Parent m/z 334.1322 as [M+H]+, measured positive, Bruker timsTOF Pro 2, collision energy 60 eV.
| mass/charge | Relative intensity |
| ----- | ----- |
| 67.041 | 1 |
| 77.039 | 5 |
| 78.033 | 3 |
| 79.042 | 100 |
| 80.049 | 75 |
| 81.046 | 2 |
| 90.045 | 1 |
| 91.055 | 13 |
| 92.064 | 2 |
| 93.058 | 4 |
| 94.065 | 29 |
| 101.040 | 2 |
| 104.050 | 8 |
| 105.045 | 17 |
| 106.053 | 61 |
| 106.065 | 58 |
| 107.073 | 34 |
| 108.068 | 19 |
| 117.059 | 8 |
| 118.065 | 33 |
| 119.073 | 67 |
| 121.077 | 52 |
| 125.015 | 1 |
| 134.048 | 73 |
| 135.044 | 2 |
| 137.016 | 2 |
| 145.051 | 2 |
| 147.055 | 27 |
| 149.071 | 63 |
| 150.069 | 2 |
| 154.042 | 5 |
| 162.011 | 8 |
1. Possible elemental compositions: C17H20ClN3O2 (+1.6 ppm), C14H21ClFN3O3 (-1.9 ppm), C15H16FN5O3 (+3.6 ppm), C10H23NO11 (-6.6 ppm), C12H18ClF2N7 (-9.3 ppm); 58 CHNOPSFCl formulas within 10 ppm
2. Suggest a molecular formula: C17H20ClN3O2
3. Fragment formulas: 119.073 C8H9N+; 80.049 C5H6N+; 79.042 C5H5N+
4. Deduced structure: COC(CNC(=O)NC(C)c1ccncc1)c1ccc(Cl)cc1
